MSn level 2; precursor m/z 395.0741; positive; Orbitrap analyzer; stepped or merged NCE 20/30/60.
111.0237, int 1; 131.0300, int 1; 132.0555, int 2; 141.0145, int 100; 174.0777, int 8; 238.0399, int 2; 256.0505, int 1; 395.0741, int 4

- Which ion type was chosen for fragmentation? [M+H]+
- Possible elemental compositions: C19H20Cl2N2OS (-1.3 ppm), C15H12F2N6O3S (+2.2 ppm), C20H9F3N4O2 (-2.4 ppm), C26H7FN4 (+3.4 ppm), C16H21Cl2FN2O2S (-4.2 ppm); 110 CHNOPSFCl formulas within 5 ppm
- Chemical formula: C15H12F2N6O3S
- Note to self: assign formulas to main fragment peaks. 174.0777 C8H8N5+; 141.0145 C7H3F2O+
- Ring/double-bond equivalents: 12
- What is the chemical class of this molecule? Benzene and substituted derivatives / Benzenesulfonamides
- Assigned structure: Nc1nc(Nc2ccc(S(N)(=O)=O)cc2)nn1C(=O)c1c(F)cccc1F
